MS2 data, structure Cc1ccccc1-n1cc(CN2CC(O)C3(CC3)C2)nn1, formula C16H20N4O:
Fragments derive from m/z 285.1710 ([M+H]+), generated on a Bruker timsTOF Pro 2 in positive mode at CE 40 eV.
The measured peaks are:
**Tall [over 30%]** 143.0734, 144.0817
**Medium [5 to 30%]** 91.0537 [C7H7+], 115.0547, 126.0921 [C7H12NO+], 142.0653, 142.0783, 154.0774
CCS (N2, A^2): 174.5
